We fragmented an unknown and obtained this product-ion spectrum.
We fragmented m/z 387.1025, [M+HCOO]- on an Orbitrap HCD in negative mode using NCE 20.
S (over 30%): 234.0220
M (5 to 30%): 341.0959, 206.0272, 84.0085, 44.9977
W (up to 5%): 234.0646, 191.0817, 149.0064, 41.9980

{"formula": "C18H18N2O3S", "groups": "alcohol; urea; benzene ring; furan; thiophene", "smiles": "Cc1ccccc1NC(=O)NCC(O)c1ccc(-c2ccco2)s1"}
